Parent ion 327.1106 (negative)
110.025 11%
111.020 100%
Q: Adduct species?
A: [M-H]-
Q: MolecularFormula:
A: C16H16N4O4
Q: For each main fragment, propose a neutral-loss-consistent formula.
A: 111.020 C4H3N2O2-, 110.025 C5H4NO2-
Q: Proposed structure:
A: COc1cccc(-c2noc(C(C)NC(=O)c3cc(C)no3)n2)c1
Q: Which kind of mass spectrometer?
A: Bruker timsTOF Pro 2
Q: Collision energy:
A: 40 eV
Q: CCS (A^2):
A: 188.9
